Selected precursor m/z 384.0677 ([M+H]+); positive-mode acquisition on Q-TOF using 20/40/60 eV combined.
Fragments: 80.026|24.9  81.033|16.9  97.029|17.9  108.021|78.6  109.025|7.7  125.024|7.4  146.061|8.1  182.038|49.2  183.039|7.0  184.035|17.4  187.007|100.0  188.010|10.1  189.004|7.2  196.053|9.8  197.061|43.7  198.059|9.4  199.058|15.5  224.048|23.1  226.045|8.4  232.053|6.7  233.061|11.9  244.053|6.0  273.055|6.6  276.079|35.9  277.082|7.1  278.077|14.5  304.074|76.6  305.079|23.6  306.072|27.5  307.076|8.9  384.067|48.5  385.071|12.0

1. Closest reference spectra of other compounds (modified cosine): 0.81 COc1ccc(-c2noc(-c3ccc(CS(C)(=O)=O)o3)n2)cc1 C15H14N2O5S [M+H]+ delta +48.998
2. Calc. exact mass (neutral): 383.0594
3. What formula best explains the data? C17H18ClNO5S
4. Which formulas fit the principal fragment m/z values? 304.074 C16H15ClNO3+; 187.007 C7H7O4S+; 182.038 C9H9ClNO+
5. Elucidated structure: COc1ccc(Cl)c2c1N(C(=O)c1ccc(CS(C)(=O)=O)o1)CCC2
